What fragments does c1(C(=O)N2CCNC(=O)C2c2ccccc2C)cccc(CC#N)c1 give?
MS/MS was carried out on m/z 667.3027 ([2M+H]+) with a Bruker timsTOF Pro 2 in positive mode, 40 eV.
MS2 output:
30-100% | 144.045
5-30% | 242.095; 334.157; 187.087
0-5% | 120.079
